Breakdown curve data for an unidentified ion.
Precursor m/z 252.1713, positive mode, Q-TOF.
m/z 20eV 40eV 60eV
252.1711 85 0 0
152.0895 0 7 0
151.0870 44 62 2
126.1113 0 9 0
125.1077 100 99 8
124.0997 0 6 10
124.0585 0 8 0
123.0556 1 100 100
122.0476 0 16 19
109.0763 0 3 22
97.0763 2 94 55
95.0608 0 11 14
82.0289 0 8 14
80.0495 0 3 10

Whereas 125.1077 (C7H13N2+) is the most intense fragment under gentle conditions, 123.0556 (C6H7N2O+) prevails under harsh ones.
Selected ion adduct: [M+H]+
What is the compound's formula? C13H21N3O2
Q: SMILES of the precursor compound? CCn1nc(C)c(C(=O)NCC2CCCO2)c1C
Compound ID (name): 1-ethyl-3,5-dimethyl-N-[(oxolan-2-yl)methyl]-1H-pyrazole-4-carboxamide
